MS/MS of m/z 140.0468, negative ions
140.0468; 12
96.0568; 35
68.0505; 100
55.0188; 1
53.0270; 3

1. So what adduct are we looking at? [M-H]-
2. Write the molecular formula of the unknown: C5H7N3O2
3. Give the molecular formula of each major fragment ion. 96.0568 C4H6N3-
4. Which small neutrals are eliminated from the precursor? CO2 (carbon dioxide) to 96.0568
5. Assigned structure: Cc1nnn(C)c1C(=O)O
6. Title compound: 1,4-dimethyl-1-1,2,3-triazole-5-carboxylic acid
7. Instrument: Orbitrap ID-X
8. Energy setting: NCE 15%
